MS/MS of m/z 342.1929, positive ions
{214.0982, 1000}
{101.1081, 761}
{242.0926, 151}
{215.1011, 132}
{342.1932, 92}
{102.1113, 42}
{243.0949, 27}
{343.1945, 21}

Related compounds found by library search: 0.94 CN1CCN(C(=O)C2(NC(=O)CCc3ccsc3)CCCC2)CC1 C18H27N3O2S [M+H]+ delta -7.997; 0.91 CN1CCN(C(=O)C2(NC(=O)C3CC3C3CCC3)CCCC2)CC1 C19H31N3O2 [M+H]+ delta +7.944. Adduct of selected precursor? [M+H]+. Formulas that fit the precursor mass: C18H23N5O2 (+1.3 ppm), C17H28ClN3O2 (-4.0 ppm), C14H29ClFN3O3 (-7.4 ppm), C16H22F3N5 (+8.5 ppm), C15H27N5O2S (-8.6 ppm); 32 CHNOPSFCl formulas within 10 ppm. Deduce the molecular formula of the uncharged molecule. C18H23N5O2. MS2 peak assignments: 242.0926 C13H12N3O2+, 214.0982 C12H12N3O+, 101.1081 C5H13N2+. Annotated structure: CN1CCN(C(=O)C2(NC(=O)c3ccc(C#N)cn3)CCCC2)CC1. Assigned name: 5-cyano-N-[1-(4-methylpiperazine-1-carbonyl)cyclopentyl]pyridine-2-carboxamide. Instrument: Bruker timsTOF Pro 2. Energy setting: 20 eV. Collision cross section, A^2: 184.7.
